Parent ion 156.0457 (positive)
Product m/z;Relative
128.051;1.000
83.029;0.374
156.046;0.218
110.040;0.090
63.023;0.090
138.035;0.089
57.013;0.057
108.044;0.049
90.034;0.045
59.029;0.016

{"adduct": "[M+H]+", "neutral_mass": "155.0383", "candidate_formulas": "C7H6FNO2 (+1.1 ppm)", "formula": "C7H6FNO2", "precursor_ion": "C7H7FNO2+", "fragments": "128.051 C6H7FNO+, 110.040 C6H5FN+, 63.023 C5H3+", "rdbe": "5", "groups": "carboxylic acid; pyridine; aryl fluoride", "smiles": "O=C(O)Cc1ccc(F)cn1", "name": "2-(5-FLUOROPYRIDIN-2-YL)ACETIC ACID", "instrument": "Orbitrap ID-X", "collision_energy": "NCE 20/30/60 merged"}
